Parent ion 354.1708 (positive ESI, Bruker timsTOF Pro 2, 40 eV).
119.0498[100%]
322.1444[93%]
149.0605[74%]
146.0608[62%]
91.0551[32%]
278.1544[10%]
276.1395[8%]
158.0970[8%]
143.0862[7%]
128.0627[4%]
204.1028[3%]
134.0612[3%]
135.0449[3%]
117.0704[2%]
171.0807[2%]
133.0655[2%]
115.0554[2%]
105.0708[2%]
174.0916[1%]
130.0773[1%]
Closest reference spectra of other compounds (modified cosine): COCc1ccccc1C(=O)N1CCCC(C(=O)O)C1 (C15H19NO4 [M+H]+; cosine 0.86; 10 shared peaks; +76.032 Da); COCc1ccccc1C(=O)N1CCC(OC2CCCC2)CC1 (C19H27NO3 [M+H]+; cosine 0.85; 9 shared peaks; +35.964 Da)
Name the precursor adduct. [M+H]+
Chemical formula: C21H23NO4
Which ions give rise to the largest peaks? 322.1444 C20H20NO3+; 149.0605 C9H9O2+; 146.0608 C9H8NO+; 119.0498 C8H7O+; 91.0551 C7H7+
Deduced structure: COCc1ccccc1C(=O)N1CCC(C(=O)O)(c2ccccc2)CC1
